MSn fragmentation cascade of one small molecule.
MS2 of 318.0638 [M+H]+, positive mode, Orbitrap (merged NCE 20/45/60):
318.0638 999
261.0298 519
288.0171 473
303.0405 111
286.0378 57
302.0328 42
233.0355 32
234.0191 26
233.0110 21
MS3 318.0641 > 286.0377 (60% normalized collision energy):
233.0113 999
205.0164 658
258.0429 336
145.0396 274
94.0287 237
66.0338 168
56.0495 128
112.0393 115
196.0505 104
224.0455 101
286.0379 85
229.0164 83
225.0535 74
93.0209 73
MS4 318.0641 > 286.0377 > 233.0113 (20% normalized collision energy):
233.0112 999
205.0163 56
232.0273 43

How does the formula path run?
C15H13ClN3O3+ -(CH4O)-> C14H9ClN3O2+ -(C3H3N)-> C11H6ClN2O2+
{"formula": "C15H12ClN3O3", "smiles": "COc1c(Cl)cc(-c2nc3ncccc3o2)cc1NC(C)=O"}
